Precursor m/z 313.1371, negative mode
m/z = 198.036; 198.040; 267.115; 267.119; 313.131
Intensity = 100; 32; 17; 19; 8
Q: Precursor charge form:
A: [M-H]-
Q: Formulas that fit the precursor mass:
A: C15H20F2N2O3 (+0.6 ppm), C20H23ClO (+2.0 ppm), C11H27N2O4PS (+4.7 ppm), C10H23FN4O4S (+6.3 ppm); 40 CHNOPSFCl formulas within 10 ppm
Q: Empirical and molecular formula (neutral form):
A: C15H20F2N2O3
Q: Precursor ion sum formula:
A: C15H19F2N2O3-
Q: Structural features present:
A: urea, benzene ring, morpholine
Q: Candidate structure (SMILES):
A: CC1CN(C(=O)NCc2cccc(OC(F)F)c2)CC(C)O1
Q: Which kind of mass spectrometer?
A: Bruker timsTOF Pro 2
Q: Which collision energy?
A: 20 eV
Q: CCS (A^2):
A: 175.6
